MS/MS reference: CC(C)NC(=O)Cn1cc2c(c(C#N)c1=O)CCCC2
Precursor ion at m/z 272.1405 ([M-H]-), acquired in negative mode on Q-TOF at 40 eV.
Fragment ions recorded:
{157.0417, 9};{169.0401, 3};{171.0561, 100};{173.0701, 2};{185.0722, 11}
